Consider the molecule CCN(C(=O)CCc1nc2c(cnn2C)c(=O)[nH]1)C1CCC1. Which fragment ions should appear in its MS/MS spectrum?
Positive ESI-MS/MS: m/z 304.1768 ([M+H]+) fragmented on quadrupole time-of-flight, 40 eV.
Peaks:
above 30% of base peak: 177.0779	205.0728 | 5-30%: 124.0509	159.0672 | below 5%: 100.1123	136.0508
